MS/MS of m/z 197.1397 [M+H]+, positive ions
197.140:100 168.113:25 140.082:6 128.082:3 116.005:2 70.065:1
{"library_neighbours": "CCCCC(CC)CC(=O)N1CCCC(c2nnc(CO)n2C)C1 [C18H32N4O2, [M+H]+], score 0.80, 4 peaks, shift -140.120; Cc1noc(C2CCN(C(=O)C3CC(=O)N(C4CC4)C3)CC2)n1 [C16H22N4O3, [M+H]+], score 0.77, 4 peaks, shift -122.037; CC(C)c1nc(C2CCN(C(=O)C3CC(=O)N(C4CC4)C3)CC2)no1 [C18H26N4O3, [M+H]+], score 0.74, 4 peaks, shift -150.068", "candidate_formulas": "C9H16N4O (+0.1 ppm)", "formula": "C9H16N4O", "smiles": "Cn1c(CO)nnc1C1CCCNC1", "instrument": "Orbitrap ID-X", "collision_energy": "NCE 20%"}
